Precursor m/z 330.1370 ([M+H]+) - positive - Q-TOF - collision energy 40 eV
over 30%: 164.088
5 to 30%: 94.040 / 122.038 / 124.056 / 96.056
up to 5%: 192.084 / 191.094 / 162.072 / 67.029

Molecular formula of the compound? C16H16FN5O2
Formula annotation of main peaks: 164.088 C10H11FN+, 124.056 C7H7FN+, 94.040 C4H4N3+
Connectivity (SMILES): Nc1nccnc1C(=O)NC1CCCN(c2ccccc2F)C1=O
